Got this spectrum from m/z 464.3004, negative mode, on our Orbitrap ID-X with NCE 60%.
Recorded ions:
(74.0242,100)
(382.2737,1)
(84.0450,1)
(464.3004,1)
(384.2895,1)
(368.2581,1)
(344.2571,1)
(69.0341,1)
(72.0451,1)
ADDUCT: [M-H]-
FORMULA: C26H43NO6
FRAGMENTS: 74.0242 C2H4NO2-
DIAGNOSTIC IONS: 74.0242 = glycinate
RDBE: 6
CLASS: Lipids and lipid-like molecules > Steroids and steroid derivatives
GROUPS: carboxylic acid; amide; alcohol; steroid-type tetracycle
NAME: Gly-beta-MCA
SMILES: O=C(O)CNC(=O)CCC(C)C1CCC2C3C(O)C(O)C4CC(O)CCC4(C)C3CCC12C
